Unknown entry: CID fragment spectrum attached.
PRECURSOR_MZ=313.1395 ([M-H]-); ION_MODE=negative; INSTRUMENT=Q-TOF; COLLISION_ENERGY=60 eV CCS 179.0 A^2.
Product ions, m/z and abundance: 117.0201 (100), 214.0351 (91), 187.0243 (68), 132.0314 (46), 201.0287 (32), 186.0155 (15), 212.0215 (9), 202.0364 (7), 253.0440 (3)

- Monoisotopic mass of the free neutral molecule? 314.1467
- Composition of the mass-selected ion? C13H16F3N6-
- Note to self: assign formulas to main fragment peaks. 214.0351 C7H3F3N5-; 187.0243 C6H2F3N4-; 132.0314 C5H2N5-; 117.0201 C5HN4-
- Fragment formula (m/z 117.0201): C5HN4-
- m/z 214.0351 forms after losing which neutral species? C6H13N
- Formula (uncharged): C13H17F3N6
- Anyone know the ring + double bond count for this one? 7
- Functional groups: tertiary amine; piperidine; imidazole; pyrimidine; trifluoromethyl
- What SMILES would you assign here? n1c[nH]c2nc(C(F)(F)F)nc(NCCN3CCCCC3)c12
